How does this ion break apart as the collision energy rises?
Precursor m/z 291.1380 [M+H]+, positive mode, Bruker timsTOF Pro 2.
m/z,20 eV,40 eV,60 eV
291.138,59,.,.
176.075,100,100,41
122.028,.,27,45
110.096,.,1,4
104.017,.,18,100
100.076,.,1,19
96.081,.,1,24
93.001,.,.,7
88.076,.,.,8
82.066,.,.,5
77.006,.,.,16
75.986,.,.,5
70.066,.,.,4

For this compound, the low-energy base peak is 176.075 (C7H14NO2S+) and the high-energy base peak is 104.017 (C3H6NOS+).
{"fragments": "176.075 C7H14NO2S+; 122.028 C3H8NO2S+; 104.017 C3H6NOS+; 100.076 C5H10NO+; 96.081 C6H10N+; 77.006 C2H5OS+", "formula": "C12H22N2O4S", "smiles": "CC1CCS(=O)(=O)CCN1CC(=O)N1CCOCC1"}
